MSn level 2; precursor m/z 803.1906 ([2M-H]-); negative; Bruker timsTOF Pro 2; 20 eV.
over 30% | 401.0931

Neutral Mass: 402.0998
Formula: C18H18N4O5S
